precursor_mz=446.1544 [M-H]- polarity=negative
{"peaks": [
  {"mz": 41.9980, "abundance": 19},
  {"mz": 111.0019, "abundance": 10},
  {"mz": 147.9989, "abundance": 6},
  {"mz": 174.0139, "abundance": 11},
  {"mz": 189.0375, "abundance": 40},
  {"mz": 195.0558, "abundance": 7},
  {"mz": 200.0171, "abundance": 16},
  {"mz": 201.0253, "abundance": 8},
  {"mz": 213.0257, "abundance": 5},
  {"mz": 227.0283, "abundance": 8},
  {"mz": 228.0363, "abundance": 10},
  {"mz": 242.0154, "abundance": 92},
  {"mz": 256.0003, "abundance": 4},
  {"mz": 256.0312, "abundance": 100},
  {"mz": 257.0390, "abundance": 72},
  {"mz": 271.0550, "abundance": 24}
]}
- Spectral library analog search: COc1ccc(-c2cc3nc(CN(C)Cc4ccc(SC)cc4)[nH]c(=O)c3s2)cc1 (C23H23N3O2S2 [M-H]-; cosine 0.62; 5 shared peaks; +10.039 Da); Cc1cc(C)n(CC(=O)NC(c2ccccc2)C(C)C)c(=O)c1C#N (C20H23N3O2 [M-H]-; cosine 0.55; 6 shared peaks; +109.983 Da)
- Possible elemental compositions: C25H25N3O3S (0.0 ppm), C26H18FN7 (+2.0 ppm), C14H22FN9O7 (-2.1 ppm), C15H26FN9O2S2 (-4.1 ppm), C18H29ClF3NO6 (-4.2 ppm); 101 CHNOPSFCl formulas within 5 ppm
- Which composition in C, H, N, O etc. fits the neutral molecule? C25H25N3O3S
- Composition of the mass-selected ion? C25H24N3O3S-
- Please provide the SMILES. c1cc(OC)ccc1-c1csc2ncn(CC(=O)Nc3c(CC)cccc3CC)c(=O)c12
- MS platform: Orbitrap ID-X
- Which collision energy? 60% (normalized)
